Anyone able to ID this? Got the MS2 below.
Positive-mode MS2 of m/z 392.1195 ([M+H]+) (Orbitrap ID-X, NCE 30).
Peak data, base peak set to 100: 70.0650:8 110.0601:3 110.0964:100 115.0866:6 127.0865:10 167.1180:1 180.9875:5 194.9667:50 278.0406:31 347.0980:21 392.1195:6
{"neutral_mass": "391.1121", "precursor_ion": "C19H23ClN3O2S+", "fragments": "278.0406 C14H13ClNOS+, 194.9667 C9H4ClOS+, 110.0964 C7H12N+", "diagnostic_ions": "70.0650 = pyrrolinium (proline/pyrrolidine immonium)", "formula": "C19H22ClN3O2S", "rdbe": "10", "groups": "amide; tertiary amine; benzene ring; piperidine; pyrrolidine; thiophene; aryl chloride", "smiles": "Clc1cccc2sc(C(=O)N3CCC(N4CCCC4C(N)=O)CC3)cc12", "name": "1-[1-(4-chloro-1-benzothiophene-2-carbonyl)piperidin-4-yl]pyrrolidine-2-carboxamide"}
